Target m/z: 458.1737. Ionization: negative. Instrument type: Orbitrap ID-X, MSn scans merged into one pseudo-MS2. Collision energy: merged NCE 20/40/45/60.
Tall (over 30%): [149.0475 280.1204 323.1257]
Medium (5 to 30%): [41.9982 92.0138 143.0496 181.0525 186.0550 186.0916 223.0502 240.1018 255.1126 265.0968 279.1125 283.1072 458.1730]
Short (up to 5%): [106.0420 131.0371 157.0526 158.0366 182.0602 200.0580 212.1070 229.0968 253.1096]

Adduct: [M-H]-
Formula: C23H29N3O5S
Smiles: CC(C)CCOc1ccc(S(=O)(=O)Nc2ccc(C(=O)N3CCCC3)cc2)cc1C(N)=O
Name: 2-(isopentyloxy)-5-{[4-(1-pyrrolidinylcarbonyl)anilino]sulfonyl}benzamide
